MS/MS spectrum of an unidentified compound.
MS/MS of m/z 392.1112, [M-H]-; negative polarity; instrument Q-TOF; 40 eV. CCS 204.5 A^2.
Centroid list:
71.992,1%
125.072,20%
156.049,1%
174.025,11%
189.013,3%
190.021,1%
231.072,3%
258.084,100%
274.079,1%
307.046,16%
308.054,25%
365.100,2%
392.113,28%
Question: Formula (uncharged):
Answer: C18H23N3O3S2
Question: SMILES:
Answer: CCCCC(=O)Nc1nc(-c2ccc(S(=O)(=O)N3CCCC3)cc2)cs1
Question: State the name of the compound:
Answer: N-{4-[4-(pyrrolidine-1-sulfonyl)phenyl]-1,3-thiazol-2-yl}pentanamide
